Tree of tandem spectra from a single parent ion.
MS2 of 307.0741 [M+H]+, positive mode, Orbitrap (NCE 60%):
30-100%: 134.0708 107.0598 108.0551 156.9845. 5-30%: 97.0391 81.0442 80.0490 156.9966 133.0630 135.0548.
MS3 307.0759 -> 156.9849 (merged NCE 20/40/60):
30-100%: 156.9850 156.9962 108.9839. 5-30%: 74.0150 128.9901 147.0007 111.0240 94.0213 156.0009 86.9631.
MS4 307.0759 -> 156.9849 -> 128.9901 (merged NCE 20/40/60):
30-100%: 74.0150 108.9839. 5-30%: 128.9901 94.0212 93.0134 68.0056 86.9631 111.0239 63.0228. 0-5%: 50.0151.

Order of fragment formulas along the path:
C14H13ClFN4O+ -(C7H10N4)-> C7H3ClFO+ -(CO)-> C6H3ClF+
formula: C14H12ClFN4O
smiles: O=C(NC1CN(c2cnccn2)C1)c1cc(F)cc(Cl)c1
name: 3-chloro-5-fluoro-N-[1-(pyrazin-2-yl)azetidin-3-yl]benzamide
